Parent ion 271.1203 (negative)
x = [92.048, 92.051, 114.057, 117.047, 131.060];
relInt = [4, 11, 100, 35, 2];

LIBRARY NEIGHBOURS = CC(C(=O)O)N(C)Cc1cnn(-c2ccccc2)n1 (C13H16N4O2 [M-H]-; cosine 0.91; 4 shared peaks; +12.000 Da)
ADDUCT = [M-H]-
NEUTRAL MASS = 272.1273
FORMULA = C14H16N4O2
FRAGMENTS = 114.057 C5H8NO2-, 92.051 C6H6N-
SMILES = O=C(O)C1CCCN1Cc1cnn(-c2ccccc2)n1
INSTRUMENT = Bruker timsTOF Pro 2
COLLISION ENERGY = 40 eV
CCS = 171.8
